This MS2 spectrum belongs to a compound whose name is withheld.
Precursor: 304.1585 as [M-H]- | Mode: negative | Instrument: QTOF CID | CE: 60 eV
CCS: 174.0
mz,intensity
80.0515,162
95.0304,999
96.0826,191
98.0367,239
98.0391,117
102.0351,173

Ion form [M-H]-; neutral M computed as 304.1585 + 1.0073 = 305.1658.
Taking C15H20FN5O from the 16 candidates at 10 ppm (+1.9 ppm error, RDBE 8).
Candidate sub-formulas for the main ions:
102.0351 C7H4N-, loss of C8H15FN4O
96.0826 C6H10N-, loss of C9H9FN4O
95.0304 C6H4F-, loss of C9H15N5O
Fragment-to-structure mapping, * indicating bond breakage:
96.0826 *NC(*)CC(C)(C)C
95.0304 *c1ccc(F)cc1
Identification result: N-[1-(4-fluorophenyl)-3,3-dimethylbutyl]-2-(1H-1,2,3,4-tetrazol-1-yl)acetamide (C15H20FN5O) with SMILES O=C(Cn1cnnn1)NC(CC(C)(C)C)c1ccc(F)cc1.
